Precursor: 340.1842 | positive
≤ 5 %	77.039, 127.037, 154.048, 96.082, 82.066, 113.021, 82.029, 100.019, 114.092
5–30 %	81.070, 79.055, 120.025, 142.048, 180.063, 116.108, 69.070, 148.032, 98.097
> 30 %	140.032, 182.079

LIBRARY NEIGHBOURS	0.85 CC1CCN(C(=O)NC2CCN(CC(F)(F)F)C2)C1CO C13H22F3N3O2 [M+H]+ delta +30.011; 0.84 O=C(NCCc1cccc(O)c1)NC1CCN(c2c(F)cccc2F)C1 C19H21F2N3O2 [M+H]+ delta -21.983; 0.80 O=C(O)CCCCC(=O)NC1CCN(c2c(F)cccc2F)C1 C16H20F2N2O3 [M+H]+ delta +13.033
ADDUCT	[M+H]+
CANDIDATE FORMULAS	C17H23F2N3O2 (+3.2 ppm), C10H26N7O4P (-4.3 ppm), C20H22FN3O (+6.6 ppm), C22H23F2N (-8.6 ppm); 31 CHNOPSFCl formulas within 10 ppm
FORMULA	C17H23F2N3O2
FRAGMENTS	182.079 C10H10F2N+; 140.032 C7H4F2N+; 81.070 C6H9+
GROUPS	alcohol, aniline nitrogen, urea, benzene ring, piperidine, pyrrolidine, aryl fluoride
SMILES	c1ccc(F)c(N2CCC(NC(=O)N3CCC(CO)CC3)C2)c1F
NAME	N-[1-(2,6-difluorophenyl)pyrrolidin-3-yl]-4-(hydroxymethyl)piperidine-1-carboxamide
INSTRUMENT	Bruker timsTOF Pro 2
COLLISION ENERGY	60 eV
CCS	179.5
